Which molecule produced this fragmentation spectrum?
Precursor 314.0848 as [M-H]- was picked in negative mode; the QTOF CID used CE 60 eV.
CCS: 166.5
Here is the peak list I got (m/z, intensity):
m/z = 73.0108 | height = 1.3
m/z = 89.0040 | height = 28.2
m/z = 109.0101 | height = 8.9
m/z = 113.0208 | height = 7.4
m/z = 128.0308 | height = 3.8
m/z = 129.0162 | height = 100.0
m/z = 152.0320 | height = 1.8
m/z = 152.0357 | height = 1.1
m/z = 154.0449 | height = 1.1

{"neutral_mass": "315.0918", "precursor_ion": "C14H14F2NO5-", "fragments": "129.0162 C6H3F2O-, 113.0208 C6H3F2-", "formula": "C14H15F2NO5", "rdbe": "7", "groups": "carboxylic acid, amide, benzene ring, morpholine, aryl fluoride", "smiles": "CC(Oc1ccc(F)c(F)c1)C(=O)N1CCOC(C(=O)O)C1"}
